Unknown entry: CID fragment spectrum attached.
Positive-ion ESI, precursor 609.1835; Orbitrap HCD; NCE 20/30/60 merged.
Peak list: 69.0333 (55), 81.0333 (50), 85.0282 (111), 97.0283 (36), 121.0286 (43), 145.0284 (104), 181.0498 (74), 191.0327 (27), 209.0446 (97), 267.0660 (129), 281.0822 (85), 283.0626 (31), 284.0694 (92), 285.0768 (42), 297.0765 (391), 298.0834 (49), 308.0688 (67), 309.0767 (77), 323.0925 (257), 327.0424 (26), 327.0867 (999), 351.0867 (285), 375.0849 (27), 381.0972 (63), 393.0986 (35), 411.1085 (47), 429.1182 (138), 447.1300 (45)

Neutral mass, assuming [M+H]+: 609.1835 - 1.0073 = 608.1762 Da.
Only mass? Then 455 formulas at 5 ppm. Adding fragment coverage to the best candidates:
C24H31ClFN10O2PS 0.0 ppm, 97%
C27H28ClF3N6O5 +0.1 ppm, 99%
C33H29ClN6O2S +0.2 ppm, 96%
C30H32N4O6S2 -0.2 ppm, 95%
C28H32O15 +3.5 ppm, 97%
Result: C28H32O15 (+3.5 ppm, RDBE 13). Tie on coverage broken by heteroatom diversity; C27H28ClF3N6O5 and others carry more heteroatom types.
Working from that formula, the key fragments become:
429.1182 C22H21O9+, loss of a hexose (C6H12O6)
351.0867 C20H15O6+, loss of C8H18O9
327.0867 C18H15O6+, loss of C10H18O9
323.0925 C19H15O5+, loss of C9H18O10
297.0765 C17H13O5+, loss of C11H20O10
284.0694 C16H12O5+, loss of C12H21O10
267.0660 C16H11O4+, loss of C12H22O11
145.0284 C9H5O2+, loss of C19H28O13
85.0282 C4H5O2+, loss of C24H28O13
Annotated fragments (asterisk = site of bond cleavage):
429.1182 *C1C(c2c(OC)cc3oc(-c4ccc(O)cc4)cc(=O)c3c2O)OC(CO)C(O)C1O
297.0765 *C(*)c1c(OC)cc2oc(-c3ccc(O)cc3)cc(=O)c2c1O
284.0694 *c1c(OC)cc2oc(-c3ccc(O)cc3)cc(=O)c2c1O
Spectrum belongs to Spinosin (C28H32O15); structure given as c1(C2OC(CO)C(O)C(O)C2OC2OC(CO)C(O)C(O)C2O)c(OC)cc2oc(-c3ccc(O)cc3)cc(=O)c2c1O.
